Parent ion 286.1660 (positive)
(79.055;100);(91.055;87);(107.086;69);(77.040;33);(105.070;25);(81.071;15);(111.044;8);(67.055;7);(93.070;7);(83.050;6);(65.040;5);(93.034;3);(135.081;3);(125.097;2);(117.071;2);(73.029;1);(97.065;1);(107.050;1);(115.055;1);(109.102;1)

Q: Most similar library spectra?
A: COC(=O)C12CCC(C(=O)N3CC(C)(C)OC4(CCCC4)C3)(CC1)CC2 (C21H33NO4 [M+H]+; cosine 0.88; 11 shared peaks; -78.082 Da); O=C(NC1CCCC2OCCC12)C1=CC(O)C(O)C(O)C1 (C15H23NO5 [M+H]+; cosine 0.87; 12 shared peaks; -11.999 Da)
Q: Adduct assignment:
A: [M+H]+
Q: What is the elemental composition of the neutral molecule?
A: C14H23NO5
Q: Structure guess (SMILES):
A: COC(CO)CNC(=O)C12CCC(C(=O)O)(CC1)CC2
Q: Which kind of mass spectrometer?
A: Bruker timsTOF Pro 2
Q: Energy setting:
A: 60 eV
Q: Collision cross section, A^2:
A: 167.9
